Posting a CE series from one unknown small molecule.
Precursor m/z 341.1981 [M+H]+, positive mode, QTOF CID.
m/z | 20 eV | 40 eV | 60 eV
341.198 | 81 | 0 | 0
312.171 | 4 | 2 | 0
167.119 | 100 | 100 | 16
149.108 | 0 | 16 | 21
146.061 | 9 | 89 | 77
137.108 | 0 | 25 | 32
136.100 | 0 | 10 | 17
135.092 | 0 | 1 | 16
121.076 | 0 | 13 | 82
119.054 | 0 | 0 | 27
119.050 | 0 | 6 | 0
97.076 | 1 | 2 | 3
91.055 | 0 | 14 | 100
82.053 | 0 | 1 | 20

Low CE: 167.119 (C9H15N2O+) most intense. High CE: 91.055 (C7H7+) most intense.
{"formula": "C19H24N4O2", "smiles": "CCn1ccnc1C1OCCC1CNCc1ccc(OC)c(C#N)c1", "name": "5-[({[(2R,3S)-2-(1-ethyl-1H-imidazol-2-yl)oxolan-3-yl]methyl}amino)methyl]-2-methoxybenzonitrile"}
